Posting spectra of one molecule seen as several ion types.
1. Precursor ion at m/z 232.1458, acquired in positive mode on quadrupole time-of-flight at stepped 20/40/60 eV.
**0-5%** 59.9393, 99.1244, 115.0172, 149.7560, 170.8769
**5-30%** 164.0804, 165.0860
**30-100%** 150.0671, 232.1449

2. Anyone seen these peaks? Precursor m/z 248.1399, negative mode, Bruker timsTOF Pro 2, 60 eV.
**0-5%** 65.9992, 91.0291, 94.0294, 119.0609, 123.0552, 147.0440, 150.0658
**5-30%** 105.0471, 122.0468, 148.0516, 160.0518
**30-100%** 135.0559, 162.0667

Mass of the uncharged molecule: 249.1491 from 232.1458 as [M+H-H2O]+; 249.1472 from 248.1399 as [M-H]-.
- What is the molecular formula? C13H19N3O2
- Main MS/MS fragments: from the [M-H]- precursor, 162.0667 C8H8N3O-, 160.0518 C8H6N3O-, 148.0516 C7H6N3O-, 135.0559 C7H7N2O-, 105.0471 C6H5N2-
- What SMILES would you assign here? C1CCC1C(O)CN1Cc2nc(C)nc(O)c2C1
